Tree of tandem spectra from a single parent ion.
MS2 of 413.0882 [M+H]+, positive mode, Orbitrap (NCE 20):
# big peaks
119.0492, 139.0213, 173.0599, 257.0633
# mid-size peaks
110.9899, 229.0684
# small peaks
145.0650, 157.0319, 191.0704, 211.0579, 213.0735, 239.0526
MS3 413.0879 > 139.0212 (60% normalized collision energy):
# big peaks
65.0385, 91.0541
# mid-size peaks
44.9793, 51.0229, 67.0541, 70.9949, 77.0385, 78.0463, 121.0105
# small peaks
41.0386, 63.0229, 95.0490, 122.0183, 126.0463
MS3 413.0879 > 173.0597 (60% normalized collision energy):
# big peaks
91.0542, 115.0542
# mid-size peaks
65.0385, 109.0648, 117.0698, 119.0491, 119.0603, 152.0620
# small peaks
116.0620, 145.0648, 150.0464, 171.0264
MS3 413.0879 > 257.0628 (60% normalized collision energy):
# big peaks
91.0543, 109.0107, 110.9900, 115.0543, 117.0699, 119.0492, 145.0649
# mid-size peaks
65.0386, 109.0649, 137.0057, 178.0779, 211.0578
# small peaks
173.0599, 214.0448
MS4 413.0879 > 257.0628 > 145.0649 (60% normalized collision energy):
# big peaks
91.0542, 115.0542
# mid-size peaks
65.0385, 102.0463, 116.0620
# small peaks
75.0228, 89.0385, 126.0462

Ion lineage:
C22H21O4S2+ -(C15H14O3S)-> C7H7OS+
C22H21O4S2+ -(C11H12O2S2)-> C11H9O2+
C22H21O4S2+ -(C7H8O2S)-> C15H13O2S+ -(C5H4OS)-> C10H9O+
FORMULA: C22H20O4S2
SMILES: s1ccc(C(=O)CC(C(=O)c2ccc(C)cc2)S(=O)(=O)c2ccc(C)cc2)c1
